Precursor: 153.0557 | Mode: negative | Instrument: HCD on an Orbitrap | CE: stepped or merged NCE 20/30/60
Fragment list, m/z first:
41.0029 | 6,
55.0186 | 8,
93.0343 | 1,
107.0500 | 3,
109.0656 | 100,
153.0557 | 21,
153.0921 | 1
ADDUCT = [M-H]-
NEUTRAL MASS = 154.0630
PRECURSOR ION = C8H9O3-
FRAGMENTS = 109.0656 C7H9O-, 107.0500 C7H7O-
FORMULA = C8H10O3
RDBE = 4
CLASS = Pyrans / Pyranones and derivatives
SMILES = Cc1oc(=O)c(C)c(O)c1C
